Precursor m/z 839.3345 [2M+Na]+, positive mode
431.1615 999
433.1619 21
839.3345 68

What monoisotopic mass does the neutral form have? 408.1719
Molecular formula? C20H28N2O5S
MS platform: Bruker timsTOF Pro 2
Collision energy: 20 eV
CCS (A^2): 272.9
